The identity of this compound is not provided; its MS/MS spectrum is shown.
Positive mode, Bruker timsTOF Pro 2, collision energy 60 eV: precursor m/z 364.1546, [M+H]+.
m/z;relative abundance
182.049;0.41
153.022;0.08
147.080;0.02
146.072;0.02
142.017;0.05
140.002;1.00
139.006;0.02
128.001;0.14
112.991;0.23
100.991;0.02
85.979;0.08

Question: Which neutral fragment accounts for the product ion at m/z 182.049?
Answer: C9H14N2O2
Question: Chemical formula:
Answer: C17H22ClN5O2
Question: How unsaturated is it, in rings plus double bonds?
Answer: 9
Question: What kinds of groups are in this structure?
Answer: amide, lactam, aniline nitrogen, pyrrolidine, pyrimidine, aryl chloride
Question: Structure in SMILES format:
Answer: C1CCN(c2ncc(Cl)c(C(=O)NCC3CC(=O)N(C4CC4)C3)n2)C1
